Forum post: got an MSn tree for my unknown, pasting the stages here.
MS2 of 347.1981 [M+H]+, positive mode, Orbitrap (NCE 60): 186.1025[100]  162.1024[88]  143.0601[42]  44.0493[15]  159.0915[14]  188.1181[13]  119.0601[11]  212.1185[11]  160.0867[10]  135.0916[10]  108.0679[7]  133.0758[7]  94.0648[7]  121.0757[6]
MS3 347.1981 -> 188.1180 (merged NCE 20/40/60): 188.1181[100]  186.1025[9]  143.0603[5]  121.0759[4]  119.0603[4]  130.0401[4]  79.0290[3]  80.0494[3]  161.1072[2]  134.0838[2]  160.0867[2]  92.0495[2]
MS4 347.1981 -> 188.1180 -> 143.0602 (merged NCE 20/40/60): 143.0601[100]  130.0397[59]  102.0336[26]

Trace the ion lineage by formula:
C20H23N6+ -(C9H9N3)-> C11H14N3+ -(C2H7N)-> C9H7N2+
Formula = C20H22N6
Smiles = C1CN(c2nc3ccccc3nc2C)CCN1c1ccc(C2CC2)nn1
